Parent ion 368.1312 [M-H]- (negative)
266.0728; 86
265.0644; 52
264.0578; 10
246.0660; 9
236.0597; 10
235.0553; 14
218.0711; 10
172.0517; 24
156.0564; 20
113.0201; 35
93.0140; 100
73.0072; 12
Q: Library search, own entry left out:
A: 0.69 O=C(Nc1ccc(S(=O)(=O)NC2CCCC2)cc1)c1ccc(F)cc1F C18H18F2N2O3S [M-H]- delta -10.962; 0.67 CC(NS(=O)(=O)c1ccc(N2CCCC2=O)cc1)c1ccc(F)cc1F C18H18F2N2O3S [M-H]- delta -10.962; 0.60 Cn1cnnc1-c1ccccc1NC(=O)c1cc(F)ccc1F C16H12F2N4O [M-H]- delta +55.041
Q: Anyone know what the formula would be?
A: C19H17F2N5O
Q: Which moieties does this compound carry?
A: amide, benzene ring, aryl fluoride
Q: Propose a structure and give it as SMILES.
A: Cc1cccc(-c2nnnn2C2CC2C)c1NC(=O)c1cc(F)ccc1F
Q: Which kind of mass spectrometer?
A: Bruker timsTOF Pro 2
Q: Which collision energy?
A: 60 eV
Q: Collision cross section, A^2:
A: 191.8
